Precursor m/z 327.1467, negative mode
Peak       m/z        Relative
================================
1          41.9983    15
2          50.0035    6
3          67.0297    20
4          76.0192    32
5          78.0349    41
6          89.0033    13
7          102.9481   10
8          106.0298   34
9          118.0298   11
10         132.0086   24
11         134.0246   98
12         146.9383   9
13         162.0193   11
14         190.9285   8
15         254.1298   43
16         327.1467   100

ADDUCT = [M-H]-
NEUTRAL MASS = 328.1535
FORMULA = C17H20N4O3
SMILES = c1ccn(CC2CCN(C(=O)Nc3ccc4c(c3)OCO4)CC2)n1
INSTRUMENT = Orbitrap ID-X, MSn scans merged into one pseudo-MS2
COLLISION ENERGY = merged NCE 20/40/45/60
